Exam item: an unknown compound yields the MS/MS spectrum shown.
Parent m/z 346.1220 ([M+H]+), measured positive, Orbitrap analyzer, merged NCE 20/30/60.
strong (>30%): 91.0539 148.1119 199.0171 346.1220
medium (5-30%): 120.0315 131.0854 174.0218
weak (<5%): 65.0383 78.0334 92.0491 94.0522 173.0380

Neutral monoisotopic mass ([M+H]+): 346.1220 - 1.0073 = 345.1147 Da
At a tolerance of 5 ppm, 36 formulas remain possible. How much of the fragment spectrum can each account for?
C17H19N3O3S 0.0 ppm, 100%
C15H13F2N7O -0.7 ppm, 100%
C14H20FN3O4S -3.3 ppm, 100%
C12H14F3N7O2 -4.0 ppm, 100%
Same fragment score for C17H19N3O3S and C15H13F2N7O; reported formula C17H19N3O3S (error 0.0 ppm, RDBE 10).
Annotated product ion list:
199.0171 C7H7N2O3S+, loss of C10H13N
148.1119 C10H14N+, loss of C7H6N2O3S
131.0854 C10H11+, loss of C7H9N3O3S
120.0315 C6H4N2O+, loss of C11H16NO2S
91.0539 C7H7+, loss of C10H13N3O3S
These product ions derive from c1ccccc1C1(C)CN(C(=O)Nc2ccc(S(C)(=O)=O)cn2)C1, molecular formula C17H19N3O3S.
